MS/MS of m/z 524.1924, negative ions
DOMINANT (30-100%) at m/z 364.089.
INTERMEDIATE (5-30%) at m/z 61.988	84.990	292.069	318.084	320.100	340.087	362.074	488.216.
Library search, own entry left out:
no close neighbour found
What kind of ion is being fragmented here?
[M+Cl]-
Monoisotopic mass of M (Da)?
489.2239
Formula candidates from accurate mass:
C21H31ClF3N7O (-0.1 ppm), C15H37FN9O2PS2 (-0.7 ppm), C26H30F3N3O3 (-1.9 ppm), C25H38Cl2FNO3 (+3.5 ppm); 101 CHNOPSFCl formulas within 5 ppm
Identify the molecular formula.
C26H30F3N3O3
Formula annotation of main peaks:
488.216 C26H29F3N3O3-
What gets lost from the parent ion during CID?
ClH (hydrogen chloride) to 488.216
Structural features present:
carboxylic acid, aniline nitrogen, benzene ring, imidazole, trifluoromethyl
Structure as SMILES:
CC1CC(n2c(Nc3ccc(OC(F)(F)F)cc3)nc3cc(CCC(=O)O)ccc32)CC(C)(C)C1
Instrument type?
Orbitrap ID-X
CE:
60% (normalized)
